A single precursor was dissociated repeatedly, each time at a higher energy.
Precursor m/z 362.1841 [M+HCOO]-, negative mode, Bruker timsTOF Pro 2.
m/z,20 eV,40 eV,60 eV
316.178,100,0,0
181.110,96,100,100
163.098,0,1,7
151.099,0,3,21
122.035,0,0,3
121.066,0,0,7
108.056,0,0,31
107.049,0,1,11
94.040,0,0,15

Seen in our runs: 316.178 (C16H22N5O2-) tops the low-energy scan, 181.110 (C8H13N4O-) tops the high-energy scan.
{"formula": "C16H23N5O2", "smiles": "CCCc1[nH]ccc1C(=O)N(C)CC1OCCC1c1ncn[nH]1"}
